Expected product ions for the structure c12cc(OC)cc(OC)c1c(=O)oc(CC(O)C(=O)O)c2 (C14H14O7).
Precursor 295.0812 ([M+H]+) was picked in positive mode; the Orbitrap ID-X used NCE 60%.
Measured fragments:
<mz>119.0490 121.0646 131.0490 145.0647 147.0441 149.0597 162.0675 163.0755 175.0757 177.0550 178.0627 191.0707 193.0862 203.0709 205.0499 220.0737</mz>
<intensity>0.04 0.04 0.03 0.07 0.03 1.00 0.04 0.03 0.05 0.18 0.06 0.03 0.03 0.04 0.15 0.05</intensity>
<assignment>"" "" "C9H7O+" "C10H9O+" "C9H7O2+" "C9H9O2+" "C10H10O2+" "C10H11O2+" "C11H11O2+" "C10H9O3+" "C10H10O3+" "C11H11O3+" "C11H13O3+" "C12H11O3+" "C11H9O4+" "C12H12O4+"</assignment>
